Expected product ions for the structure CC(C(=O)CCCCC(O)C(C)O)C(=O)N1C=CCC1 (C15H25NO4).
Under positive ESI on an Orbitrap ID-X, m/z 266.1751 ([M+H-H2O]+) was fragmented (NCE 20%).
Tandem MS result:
70.0650 = 1000 = C4H8N+
95.0855 = 85 = C7H11+
96.0443 = 157 = C5H6NO+
123.0804 = 76 = C8H11O+
141.0911 = 88 = C8H13O2+
152.0707 = 65 = C8H10NO2+
180.1022 = 105 = C10H14NO2+
197.1174 = 94 = C11H17O3+
222.1492 = 49 = C13H20NO2+
230.1542 = 49 = C15H20NO+
248.1647 = 469 = C15H22NO2+
266.1752 = 649 = C15H24NO3+
